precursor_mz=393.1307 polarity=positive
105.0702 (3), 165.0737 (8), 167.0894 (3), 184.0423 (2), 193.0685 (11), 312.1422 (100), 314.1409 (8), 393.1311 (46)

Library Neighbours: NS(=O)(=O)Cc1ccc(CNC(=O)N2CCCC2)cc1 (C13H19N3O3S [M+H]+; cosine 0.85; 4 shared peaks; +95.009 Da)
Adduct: [M+H]+
Neutral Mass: 392.1228
Formula: C19H24N2O3S2
Fragments: 312.1422 C19H22NOS+; 193.0685 C11H13OS+; 167.0894 C10H15S+; 165.0737 C10H13S+; 105.0702 C8H9+
Groups: amide; sulfonamide; benzene ring; thiophene
Smiles: C1CCCc2cc(C(=O)NCc3ccc(CS(N)(=O)=O)cc3)sc2CC1
Instrument: Bruker timsTOF Pro 2
Collision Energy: 20 eV
Ccs: 201.6
